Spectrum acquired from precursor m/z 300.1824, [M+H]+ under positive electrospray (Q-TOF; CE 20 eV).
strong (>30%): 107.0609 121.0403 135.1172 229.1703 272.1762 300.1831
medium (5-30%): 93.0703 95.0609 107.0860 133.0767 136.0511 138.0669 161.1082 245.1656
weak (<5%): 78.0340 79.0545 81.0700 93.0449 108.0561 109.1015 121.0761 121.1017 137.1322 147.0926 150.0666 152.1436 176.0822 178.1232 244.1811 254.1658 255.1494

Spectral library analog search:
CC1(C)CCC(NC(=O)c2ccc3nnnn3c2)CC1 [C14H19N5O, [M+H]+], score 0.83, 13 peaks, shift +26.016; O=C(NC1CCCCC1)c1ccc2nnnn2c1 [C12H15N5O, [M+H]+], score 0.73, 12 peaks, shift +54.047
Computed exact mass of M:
299.1746
Candidate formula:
C16H21N5O
What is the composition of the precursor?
C16H22N5O+
MS2 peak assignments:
152.1436 C10H18N+; 137.1322 C10H17+; 135.1172 C10H15+; 107.0860 C8H11+; 93.0703 C7H9+; 81.0700 C6H9+; 79.0545 C6H7+
Tentative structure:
O=C(NC1CCCCC12CCCC2)c1ccc2nnnn2c1
Name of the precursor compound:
N-{spiro[4.5]decan-6-yl}-[1,2,3,4]tetrazolo[1,5-a]pyridine-6-carboxamide
